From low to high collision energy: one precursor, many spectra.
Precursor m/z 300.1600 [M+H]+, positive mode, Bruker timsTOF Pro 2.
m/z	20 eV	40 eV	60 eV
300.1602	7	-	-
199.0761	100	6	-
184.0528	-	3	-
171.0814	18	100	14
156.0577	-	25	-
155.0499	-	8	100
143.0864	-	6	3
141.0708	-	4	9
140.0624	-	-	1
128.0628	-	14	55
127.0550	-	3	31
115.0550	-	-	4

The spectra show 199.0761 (C13H11O2+) as the strongest signal at low energy, with 155.0499 (C11H7O+) taking its place at high energy.
{"fragments": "199.0761 C13H11O2+, 171.0814 C12H11O+, 156.0577 C11H8O+, 155.0499 C11H7O+, 128.0628 C10H8+, 127.0550 C10H7+", "formula": "C18H21NO3", "smiles": "COC(=O)C(NC1CCOCC1)c1ccc2ccccc2c1"}
